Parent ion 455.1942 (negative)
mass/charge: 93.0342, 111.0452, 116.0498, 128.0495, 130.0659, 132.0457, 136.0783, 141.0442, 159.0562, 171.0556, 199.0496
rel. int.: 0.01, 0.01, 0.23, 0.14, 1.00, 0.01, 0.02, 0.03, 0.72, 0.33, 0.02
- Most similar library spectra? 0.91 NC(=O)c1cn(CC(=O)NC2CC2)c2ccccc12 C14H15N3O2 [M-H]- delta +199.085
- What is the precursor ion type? [M+HCOO]-
- Possible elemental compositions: C22H26N4O4 (+1.4 ppm), C22H27ClN6 (-6.3 ppm), C24H30ClF3 (-6.9 ppm), C13H29F3N4O7 (-6.9 ppm), C18H22N10O2 (+8.0 ppm); 102 CHNOPSFCl formulas within 10 ppm
- Neutral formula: C22H26N4O4
- If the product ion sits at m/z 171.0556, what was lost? C13H20N2O5
- Functional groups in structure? amide, tertiary amine, benzene ring, indole, morpholine, furan
- Annotation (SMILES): C1COCCN1C(CNC(=O)Cn1cc(C(N)=O)c2ccccc21)c1ccc(C)o1
- Which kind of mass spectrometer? Bruker timsTOF Pro 2
- Energy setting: 60 eV
- Collision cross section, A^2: 214.3
